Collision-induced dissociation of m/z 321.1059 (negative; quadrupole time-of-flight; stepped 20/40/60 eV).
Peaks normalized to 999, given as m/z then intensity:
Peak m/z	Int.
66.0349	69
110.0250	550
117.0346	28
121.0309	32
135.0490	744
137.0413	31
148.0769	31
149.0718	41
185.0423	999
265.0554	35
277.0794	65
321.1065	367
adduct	[M-H]-
formula	C16H16F2N2O3
smiles	O=C(c1ccc[nH]1)N1CCOC(c2cccc(OC(F)F)c2)C1
